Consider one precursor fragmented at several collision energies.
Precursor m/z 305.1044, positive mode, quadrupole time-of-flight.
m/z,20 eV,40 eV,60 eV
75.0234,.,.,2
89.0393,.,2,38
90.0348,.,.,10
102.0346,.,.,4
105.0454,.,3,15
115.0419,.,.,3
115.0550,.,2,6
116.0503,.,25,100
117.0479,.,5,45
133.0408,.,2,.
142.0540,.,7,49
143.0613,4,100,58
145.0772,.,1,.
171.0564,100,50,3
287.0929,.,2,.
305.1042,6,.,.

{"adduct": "[M+H]+", "fragments": "171.0564 C10H7N2O+, 143.0613 C9H7N2+, 142.0540 C9H6N2+, 105.0454 C6H5N2+, 90.0348 C6H4N+, 89.0393 C7H5+", "formula": "C17H12N4O2", "smiles": "N#Cc1ccc(O)c(NC(=O)c2cccc(-n3cccn3)c2)c1"}
